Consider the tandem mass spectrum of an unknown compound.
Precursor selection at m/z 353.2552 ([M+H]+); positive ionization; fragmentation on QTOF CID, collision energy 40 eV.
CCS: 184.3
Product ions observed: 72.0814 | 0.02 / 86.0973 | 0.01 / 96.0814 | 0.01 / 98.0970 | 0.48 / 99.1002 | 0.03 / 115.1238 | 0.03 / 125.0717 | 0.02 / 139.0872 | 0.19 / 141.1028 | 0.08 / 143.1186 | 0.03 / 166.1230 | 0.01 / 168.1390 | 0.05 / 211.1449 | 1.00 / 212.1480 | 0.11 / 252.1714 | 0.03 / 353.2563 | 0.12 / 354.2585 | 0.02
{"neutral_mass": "352.2474", "precursor_ion": "C18H33N4O3+", "fragments": "252.1714 C13H22N3O2+, 211.1449 C11H19N2O2+, 168.1390 C10H18NO+, 143.1186 C7H15N2O+, 141.1028 C7H13N2O+, 139.0872 C7H11N2O+, 98.0970 C6H12N+", "formula": "C18H32N4O3", "rdbe": "5", "groups": "lactam; tertiary amine; urea; piperidine", "smiles": "CCN1CCCN(C(=O)NC2CCN(CC3CCOC3)CC2)CC1=O"}
